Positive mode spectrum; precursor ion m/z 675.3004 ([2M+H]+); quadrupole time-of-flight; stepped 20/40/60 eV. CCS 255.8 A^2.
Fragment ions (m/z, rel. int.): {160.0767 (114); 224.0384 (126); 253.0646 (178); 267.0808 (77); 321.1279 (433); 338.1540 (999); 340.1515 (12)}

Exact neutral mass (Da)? 337.1460. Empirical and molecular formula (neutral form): C16H23N3O3S. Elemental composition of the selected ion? C32H47N6O6S2+. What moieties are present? amide; primary amine; sulfonamide; benzene ring; piperidine. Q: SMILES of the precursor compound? C1CC(N)CC(C)N1S(=O)(=O)c1ccc2c(c1)N(C(C)=O)CC2. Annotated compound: 1-{6-[(4-amino-2-methylpiperidin-1-yl)sulfonyl]-2,3-dihydro-1H-indol-1-yl}ethan-1-one.
